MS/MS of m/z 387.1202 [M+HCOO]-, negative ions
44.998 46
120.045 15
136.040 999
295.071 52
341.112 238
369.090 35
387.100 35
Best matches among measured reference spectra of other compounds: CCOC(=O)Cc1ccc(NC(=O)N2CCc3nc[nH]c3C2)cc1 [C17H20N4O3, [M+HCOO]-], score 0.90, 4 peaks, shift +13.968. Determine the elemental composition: C18H18N2O5. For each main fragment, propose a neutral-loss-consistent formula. 295.071 C16H11N2O4-, 136.040 C7H6NO2-, 44.998 CHO2-. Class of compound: Amino acids, peptides, and analogues. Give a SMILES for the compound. c1ccc(C(=O)NC(Cc2ccc([N+](=O)[O-])cc2)C(=O)OCC)cc1. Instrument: Orbitrap ID-X. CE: 20% (normalized).
